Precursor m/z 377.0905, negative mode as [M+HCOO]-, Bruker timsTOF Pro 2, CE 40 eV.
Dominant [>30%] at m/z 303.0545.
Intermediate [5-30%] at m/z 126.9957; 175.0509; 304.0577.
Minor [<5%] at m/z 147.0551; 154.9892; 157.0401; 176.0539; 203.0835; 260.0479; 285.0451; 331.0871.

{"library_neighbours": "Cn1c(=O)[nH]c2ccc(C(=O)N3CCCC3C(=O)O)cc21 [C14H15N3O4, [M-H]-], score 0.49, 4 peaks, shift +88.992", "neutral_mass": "332.0928", "formula": "C17H17ClN2O3", "precursor_ion": "C18H18ClN2O5-", "fragments": "303.0545 C15H12ClN2O3-, 175.0509 C9H7N2O2-, 157.0401 C9H5N2O-, 147.0551 C8H7N2O-, 126.9957 C6H4ClO-", "smiles": "CCOc1cc(Cl)ccc1C(=O)NCc1cccc(C(N)=O)c1", "name": "N-[(3-carbamoylphenyl)methyl]-4-chloro-2-ethoxybenzamide"}
